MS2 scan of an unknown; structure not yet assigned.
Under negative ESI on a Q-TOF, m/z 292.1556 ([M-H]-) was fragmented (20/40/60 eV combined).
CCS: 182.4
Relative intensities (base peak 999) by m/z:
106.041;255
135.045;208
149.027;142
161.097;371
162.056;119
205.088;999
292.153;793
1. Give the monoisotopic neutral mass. 293.1627
2. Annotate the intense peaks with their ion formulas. 205.088 C12H13O3-, 162.056 C9H8NO2-, 161.097 C11H13O-, 135.045 C8H7O2-, 106.041 C7H6O-
3. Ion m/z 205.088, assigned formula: C12H13O3-
4. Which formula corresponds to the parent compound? C16H23NO4
5. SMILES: CC(CO)(CO)NC(=O)c1cccc(OC2CCCC2)c1
